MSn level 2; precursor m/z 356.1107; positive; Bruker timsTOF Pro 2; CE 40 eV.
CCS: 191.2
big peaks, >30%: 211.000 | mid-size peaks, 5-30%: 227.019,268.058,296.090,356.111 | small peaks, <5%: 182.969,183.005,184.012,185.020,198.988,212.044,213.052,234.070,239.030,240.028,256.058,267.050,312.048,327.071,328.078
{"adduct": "[M+H]+", "neutral_mass": "355.1024", "precursor_ion": "C15H22N3O3S2+", "fragments": "296.090 C13H18N3OS2+, 268.058 C11H14N3OS2+, 211.000 C8H7N2OS2+", "formula": "C15H21N3O3S2", "rdbe": "7", "groups": "ester; amide; methoxy; thiophene; thiazole", "name": "methyl 2-{[2-(diethylamino)thieno[2,3-d][1,3]thiazol-5-yl]formamido}-2-methylpropanoate", "smiles": "CCN(CC)c1nc2sc(C(=O)NC(C)(C)C(=O)OC)cc2s1"}
